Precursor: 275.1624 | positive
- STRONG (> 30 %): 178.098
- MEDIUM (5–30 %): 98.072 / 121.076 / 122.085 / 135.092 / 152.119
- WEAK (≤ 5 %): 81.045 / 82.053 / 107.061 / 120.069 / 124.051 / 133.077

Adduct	[M+H]+
Formula	C13H18N6O
Precursor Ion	C13H19N6O+
Fragments	178.098 C9H12N3O+; 135.092 C8H11N2+; 98.072 C4H8N3+
Smiles	Cn1ccc(NC(=O)NCC2CCn3ccnc3C2)n1
Instrument	Bruker timsTOF Pro 2
Collision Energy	40 eV
Ccs	163.0
